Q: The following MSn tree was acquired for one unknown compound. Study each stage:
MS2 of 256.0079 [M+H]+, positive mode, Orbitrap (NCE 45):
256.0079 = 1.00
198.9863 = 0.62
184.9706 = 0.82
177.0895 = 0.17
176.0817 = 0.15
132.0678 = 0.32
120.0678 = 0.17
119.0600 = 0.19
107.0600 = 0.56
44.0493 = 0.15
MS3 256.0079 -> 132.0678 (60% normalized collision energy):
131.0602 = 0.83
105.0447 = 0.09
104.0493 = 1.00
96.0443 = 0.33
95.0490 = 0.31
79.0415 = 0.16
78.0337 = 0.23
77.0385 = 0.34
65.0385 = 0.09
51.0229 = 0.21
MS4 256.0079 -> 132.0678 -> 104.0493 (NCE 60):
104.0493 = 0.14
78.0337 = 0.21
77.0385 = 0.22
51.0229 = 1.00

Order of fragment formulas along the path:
C9H11BrN3O+ -(CH3BrNO)-> C8H8N2+ -(CH2N)-> C7H6N+
Question: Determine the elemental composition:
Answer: C9H10BrN3O
Question: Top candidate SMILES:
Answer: O=C1CN(c2cncc(Br)c2)CCN1
